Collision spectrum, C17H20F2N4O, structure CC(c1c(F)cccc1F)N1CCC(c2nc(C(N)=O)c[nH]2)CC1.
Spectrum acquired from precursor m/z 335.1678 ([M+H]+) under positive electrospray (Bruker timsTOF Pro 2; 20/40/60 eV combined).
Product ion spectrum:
* [318.1423,100]
* [141.0519,43]
* [178.0985,41]
* [335.1678,38]
* [101.0393,18]
* [121.0454,15]
* [176.0828,9]
* [150.0671,7]
* [122.0720,5]
* [195.1248,3]
* [161.0718,3]
* [75.0235,2]
Collision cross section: 175.9
